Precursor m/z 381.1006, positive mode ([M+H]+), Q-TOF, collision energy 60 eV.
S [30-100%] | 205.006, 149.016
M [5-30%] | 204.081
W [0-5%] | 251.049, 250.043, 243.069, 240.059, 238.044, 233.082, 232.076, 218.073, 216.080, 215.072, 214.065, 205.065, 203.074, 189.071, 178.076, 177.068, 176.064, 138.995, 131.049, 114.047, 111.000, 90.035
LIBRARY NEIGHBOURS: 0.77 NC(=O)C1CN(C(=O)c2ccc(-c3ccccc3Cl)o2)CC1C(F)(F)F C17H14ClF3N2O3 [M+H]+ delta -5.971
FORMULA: C21H17ClN2O3
RDBE: 14
SMILES: c1cccc(Cl)c1-c1ccc(C(=O)Nc2cccc(C(=O)NC3CC3)c2)o1
NAME: 5-(2-chlorophenyl)-N-[3-(cyclopropylcarbamoyl)phenyl]furan-2-carboxamide
